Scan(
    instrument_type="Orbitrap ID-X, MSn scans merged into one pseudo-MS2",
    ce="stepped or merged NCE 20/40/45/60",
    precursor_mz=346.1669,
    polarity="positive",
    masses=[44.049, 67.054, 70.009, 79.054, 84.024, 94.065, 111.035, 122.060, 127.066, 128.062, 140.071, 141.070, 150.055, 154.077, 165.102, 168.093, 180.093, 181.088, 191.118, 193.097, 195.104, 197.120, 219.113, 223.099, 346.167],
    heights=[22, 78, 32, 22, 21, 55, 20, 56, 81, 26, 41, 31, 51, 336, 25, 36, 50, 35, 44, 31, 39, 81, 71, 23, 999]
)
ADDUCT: [M+H]+
NEUTRAL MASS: 345.1601
FORMULA: C17H20FN5O2
FRAGMENTS: 219.113 C12H15N2O2+; 197.120 C9H14FN4+; 191.118 C11H15N2O+; 180.093 C9H11FN3+; 154.077 C7H9FN3+; 150.055 C8H8NO2+; 122.060 C7H8NO+; 94.065 C6H8N+
GROUPS: amide; piperazine; pyrimidine; aryl fluoride
SMILES: Cc1ncnc(N2CCN(C(=O)c3onc4c3CCCC4)CC2)c1F
